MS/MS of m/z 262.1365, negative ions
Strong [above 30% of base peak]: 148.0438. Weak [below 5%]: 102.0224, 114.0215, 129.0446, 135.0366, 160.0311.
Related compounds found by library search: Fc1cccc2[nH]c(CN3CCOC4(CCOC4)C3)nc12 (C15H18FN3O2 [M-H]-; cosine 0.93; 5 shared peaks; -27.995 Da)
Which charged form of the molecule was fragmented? [M-H]-
MONOISOTOPIC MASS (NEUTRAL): 263.1434
Formulas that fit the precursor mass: C16H22ClN (-1.1 ppm), C14H18FN3O (+1.5 ppm), C9H21N5O2S (+8.3 ppm); 10 CHNOPSFCl formulas within 10 ppm
Candidate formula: C14H18FN3O
Top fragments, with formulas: 160.0311 C8H3FN3-; 148.0438 C8H5FN2-
Propose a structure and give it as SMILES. CC1CN(Cc2nc3c(F)cccc3[nH]2)CC(C)O1
Identify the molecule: 2-{[(2R,6S)-2,6-dimethylmorpholin-4-yl]methyl}-4-fluoro-1H-1,3-benzodiazole
Instrument: Bruker timsTOF Pro 2
Which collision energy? 60 eV
CCS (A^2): 164.6
